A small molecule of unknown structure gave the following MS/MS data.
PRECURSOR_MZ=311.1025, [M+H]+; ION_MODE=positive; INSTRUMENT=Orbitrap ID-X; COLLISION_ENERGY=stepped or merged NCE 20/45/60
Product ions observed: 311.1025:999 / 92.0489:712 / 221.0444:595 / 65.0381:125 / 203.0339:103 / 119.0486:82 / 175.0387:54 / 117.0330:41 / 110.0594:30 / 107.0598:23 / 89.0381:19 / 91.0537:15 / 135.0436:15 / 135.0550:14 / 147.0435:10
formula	C17H14N2O4
smiles	COc1cccc2cc(C(=O)NCc3cccnc3)c(=O)oc12
name	8-methoxy-2-oxo-N-(3-pyridinylmethyl)-2H-chromene-3-carboxamide
